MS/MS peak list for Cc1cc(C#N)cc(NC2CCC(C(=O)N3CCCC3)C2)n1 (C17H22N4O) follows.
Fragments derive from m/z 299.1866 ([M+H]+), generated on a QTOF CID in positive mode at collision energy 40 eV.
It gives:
"Mass","I(rel)","assignment"
"67.055","71","C5H7+"
"72.081","117","C4H10N+"
"95.050","44","C6H7O+"
"98.060","915","C5H8NO+"
"117.045","118","C7H5N2+"
"134.071","999","C7H8N3+"
"138.128","30","C9H16N+"
"146.072","22","C8H8N3+"
"158.071","23","C9H8N3+"
"160.051","554",""
"166.123","251","C10H16NO+"
"172.087","23","C10H10N3+"
"200.119","155","C12H14N3+"
"210.103","52","C13H12N3+"
"228.113","432","C13H14N3O+"
